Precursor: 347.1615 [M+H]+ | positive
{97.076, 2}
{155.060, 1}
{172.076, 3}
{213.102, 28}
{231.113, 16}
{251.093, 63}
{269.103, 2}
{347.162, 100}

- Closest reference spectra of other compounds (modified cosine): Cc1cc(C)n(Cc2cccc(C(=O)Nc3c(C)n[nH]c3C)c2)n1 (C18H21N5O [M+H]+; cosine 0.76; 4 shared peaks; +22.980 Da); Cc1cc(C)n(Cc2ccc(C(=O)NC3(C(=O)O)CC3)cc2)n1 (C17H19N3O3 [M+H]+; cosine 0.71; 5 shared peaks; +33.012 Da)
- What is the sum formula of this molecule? C19H18N6O
- Structure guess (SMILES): c1c(C)nn(Cc2cccc(C(=O)Nc3cn4cccnc4n3)c2)c1C
- Instrument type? Orbitrap ID-X
- Which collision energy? 20% (normalized)
